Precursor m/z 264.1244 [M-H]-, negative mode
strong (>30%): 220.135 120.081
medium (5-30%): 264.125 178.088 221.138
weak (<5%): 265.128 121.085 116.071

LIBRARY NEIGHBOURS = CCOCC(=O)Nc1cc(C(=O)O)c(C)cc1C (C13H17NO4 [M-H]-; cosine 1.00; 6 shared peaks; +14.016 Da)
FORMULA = C14H19NO4
FRAGMENTS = 220.135 C13H18NO2-; 178.088 C10H12NO2-; 120.081 C8H10N-
NEUTRAL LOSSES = CO2 (carbon dioxide) to 220.135
SMILES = Cc1cc(C)c(C(=O)O)cc1NC(=O)COC(C)C
INSTRUMENT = Bruker timsTOF Pro 2
COLLISION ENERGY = 20 eV
CCS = 168.6
